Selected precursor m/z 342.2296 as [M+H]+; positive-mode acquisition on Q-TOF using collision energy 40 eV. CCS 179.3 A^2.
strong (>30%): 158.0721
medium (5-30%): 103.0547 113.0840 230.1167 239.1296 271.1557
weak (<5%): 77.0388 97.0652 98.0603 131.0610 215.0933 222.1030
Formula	C19H27N5O
Rdbe	9
Groups	methoxy, tertiary amine, benzene ring, pyrrolidine
Smiles	COC1CC(CN2CCCC2)N(Cc2cnn(-c3ccccc3)n2)C1
